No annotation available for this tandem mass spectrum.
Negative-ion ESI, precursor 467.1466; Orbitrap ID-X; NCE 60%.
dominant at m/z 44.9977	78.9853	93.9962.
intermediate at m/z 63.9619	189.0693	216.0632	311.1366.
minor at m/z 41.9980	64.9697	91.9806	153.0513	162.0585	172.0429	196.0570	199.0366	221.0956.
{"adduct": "[M+HCOO]-", "precursor_ion": "C19H26F3N2O6S-", "fragments": "93.9962 CH4NO2S-; 78.9853 CH3O2S-; 63.9619 O2S-", "formula": "C18H25F3N2O4S", "groups": "amide; methoxy; sulfonamide; benzene ring; piperidine; trifluoromethyl", "smiles": "COC1(CNC(=O)CCc2ccc(C(F)(F)F)cc2)CCN(S(C)(=O)=O)CC1"}
